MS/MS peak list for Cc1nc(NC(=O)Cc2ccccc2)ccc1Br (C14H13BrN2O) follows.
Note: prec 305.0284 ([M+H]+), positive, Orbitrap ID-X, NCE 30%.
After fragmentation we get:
strong (>30%): 91.054 [C7H7+] 186.986 [C6H8BrN2+] 287.018 [C14H12BrN2+] 305.028 [C14H14BrN2O+]
weak (<5%): 187.970
